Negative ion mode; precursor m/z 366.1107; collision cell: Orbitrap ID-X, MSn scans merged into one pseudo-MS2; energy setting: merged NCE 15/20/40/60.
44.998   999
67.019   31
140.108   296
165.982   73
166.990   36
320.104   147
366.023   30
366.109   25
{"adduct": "[M+HCOO]-", "formula": "C13H18F3N3OS", "precursor_ion": "C14H19F3N3O3S-", "rdbe": "5", "smiles": "CC(C)(C)NC(=O)C1CCN(c2nc(C(F)(F)F)cs2)C1"}
